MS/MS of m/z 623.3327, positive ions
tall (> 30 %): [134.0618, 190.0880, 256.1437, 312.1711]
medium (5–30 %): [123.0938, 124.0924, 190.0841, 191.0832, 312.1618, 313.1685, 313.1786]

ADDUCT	[2M+H]+
NEUTRAL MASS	311.1634
FORMULA	C18H21N3O2
SMILES	c1ccc(N(C)C(=O)CC)c(C(=O)NCc2ccncc2C)c1
INSTRUMENT	Bruker timsTOF Pro 2
COLLISION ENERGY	20/40/60 eV combined
